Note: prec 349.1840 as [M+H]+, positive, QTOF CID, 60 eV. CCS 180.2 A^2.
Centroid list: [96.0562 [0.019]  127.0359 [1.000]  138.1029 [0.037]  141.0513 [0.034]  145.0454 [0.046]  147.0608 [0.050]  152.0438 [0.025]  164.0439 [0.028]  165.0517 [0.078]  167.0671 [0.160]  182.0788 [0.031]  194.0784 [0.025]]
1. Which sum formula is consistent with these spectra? C18H22F2N4O
2. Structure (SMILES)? OC1CC(c2cc(F)ccc2F)N(Cc2nnc3n2CCCCC3)C1
